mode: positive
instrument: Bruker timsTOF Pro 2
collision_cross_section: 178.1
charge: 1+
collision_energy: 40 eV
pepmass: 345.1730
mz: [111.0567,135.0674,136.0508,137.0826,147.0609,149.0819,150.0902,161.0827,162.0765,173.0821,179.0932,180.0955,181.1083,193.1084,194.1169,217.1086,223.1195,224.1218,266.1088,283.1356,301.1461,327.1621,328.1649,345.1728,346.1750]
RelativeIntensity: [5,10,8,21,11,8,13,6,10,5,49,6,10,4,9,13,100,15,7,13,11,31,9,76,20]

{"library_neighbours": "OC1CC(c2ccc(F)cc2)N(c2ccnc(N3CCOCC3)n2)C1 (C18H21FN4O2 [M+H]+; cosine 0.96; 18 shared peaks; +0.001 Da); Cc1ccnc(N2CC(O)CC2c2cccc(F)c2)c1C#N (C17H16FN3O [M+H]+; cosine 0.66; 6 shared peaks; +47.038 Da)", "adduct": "[M+H]+", "formula": "C18H21FN4O2", "neutral_losses": "H2O (water) to 327.1621", "rdbe": "10", "groups": "alcohol, benzene ring, morpholine, pyrrolidine, pyrimidine, aryl fluoride", "smiles": "OC1CC(c2cccc(F)c2)N(c2ccnc(N3CCOCC3)n2)C1"}
